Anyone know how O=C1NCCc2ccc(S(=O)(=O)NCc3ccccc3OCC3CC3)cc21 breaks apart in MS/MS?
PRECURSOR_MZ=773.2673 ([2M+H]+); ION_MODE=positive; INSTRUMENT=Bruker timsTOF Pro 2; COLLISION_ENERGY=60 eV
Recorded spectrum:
|Peak m/z|Intensity|assignment|
|-----|-----|-----|
|107.0496|32|C7H7O+|
|119.0495|30|C8H7O+|
|133.0652|21|C9H9O+|
|161.0967|49|C11H13O+|
|210.0222|12|C9H8NO3S+|
|227.0491|100||
|239.0491|11||
Ion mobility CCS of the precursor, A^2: 264.6
